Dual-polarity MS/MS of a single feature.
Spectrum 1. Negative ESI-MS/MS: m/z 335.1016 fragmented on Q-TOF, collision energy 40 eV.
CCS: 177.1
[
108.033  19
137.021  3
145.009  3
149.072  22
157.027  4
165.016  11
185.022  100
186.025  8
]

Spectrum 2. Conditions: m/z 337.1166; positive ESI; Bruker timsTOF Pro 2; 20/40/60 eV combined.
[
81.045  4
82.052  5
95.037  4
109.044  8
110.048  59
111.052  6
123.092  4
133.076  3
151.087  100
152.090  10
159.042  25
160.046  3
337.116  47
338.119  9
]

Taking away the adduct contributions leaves 336.1089 from 335.1016 as [M-H]-, 336.1093 from 337.1166 as [M+H]+.
Formula	C17H15F3N2O2
Fragments	from the [M-H]- precursor, 185.022 C9H4F3O-, 165.016 C9H3F2O-, 157.027 C8H4F3-, 149.072 C8H9N2O-, 108.033 C5H4N2O-
Smiles	CC1CN(C(=O)Cc2ccc(C(F)(F)F)cc2)c2cccnc2O1
